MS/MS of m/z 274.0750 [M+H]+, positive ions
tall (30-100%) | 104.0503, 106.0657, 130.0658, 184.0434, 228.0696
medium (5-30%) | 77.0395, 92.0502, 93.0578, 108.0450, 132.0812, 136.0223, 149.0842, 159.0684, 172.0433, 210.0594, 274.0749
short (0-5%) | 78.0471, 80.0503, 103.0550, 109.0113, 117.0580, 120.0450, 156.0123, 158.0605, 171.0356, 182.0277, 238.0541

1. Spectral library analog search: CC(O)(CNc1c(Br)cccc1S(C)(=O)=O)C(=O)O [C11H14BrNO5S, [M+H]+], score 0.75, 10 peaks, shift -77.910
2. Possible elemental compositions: C11H13ClFN3O2 (-1.1 ppm), C9H9F2N5O3 (+1.4 ppm), C11H15NO5S (+2.3 ppm), C13H17Cl2NO (-3.6 ppm); 31 CHNOPSFCl formulas within 10 ppm
3. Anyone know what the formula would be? C11H15NO5S
4. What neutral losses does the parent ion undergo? CH2O2 (formic acid (or H2O + CO)) to 228.0696
5. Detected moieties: carboxylic acid; sulfone; alcohol; aniline nitrogen; benzene ring
6. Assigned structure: CC(O)(CNc1ccccc1S(C)(=O)=O)C(=O)O
7. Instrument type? Bruker timsTOF Pro 2
8. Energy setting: stepped 20/40/60 eV
9. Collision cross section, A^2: 156.5
